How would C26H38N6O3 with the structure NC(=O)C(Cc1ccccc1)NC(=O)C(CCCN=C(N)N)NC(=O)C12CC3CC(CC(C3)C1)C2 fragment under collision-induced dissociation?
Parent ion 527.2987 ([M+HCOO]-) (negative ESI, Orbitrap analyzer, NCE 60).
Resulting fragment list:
strong (>30%): 242.1289 [C14H16N3O-] 272.1393 [C15H18N3O2-] 292.2019 [C16H26N3O2-] 421.2597 [C25H33N4O2-]
medium (5-30%): 71.0246 [C2H3N2O-] 173.0709 178.1230 [C11H16NO-] 225.1028 [C14H13N2O-] 275.1752 [C16H23N2O2-] 284.1509 330.2050 334.2233 [C17H28N5O2-]
